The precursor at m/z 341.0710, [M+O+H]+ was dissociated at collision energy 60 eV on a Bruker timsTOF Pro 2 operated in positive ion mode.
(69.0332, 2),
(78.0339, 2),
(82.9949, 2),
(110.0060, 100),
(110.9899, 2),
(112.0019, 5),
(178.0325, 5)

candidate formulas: C13H19ClFO4P (-1.7 ppm), C14H19Cl2FO3 (-2.2 ppm), C15H17ClN2O2S (-3.4 ppm), C9H15ClFN6O2P (+6.6 ppm), C11H15F6O2P (-8.0 ppm); 94 CHNOPSFCl formulas within 10 ppm
formula: C15H17ClN2O2S
fragments: 110.0060 C5H4NS+
smiles: c1cccc(CC(O)CNC(=O)NCc2ccc(Cl)s2)c1
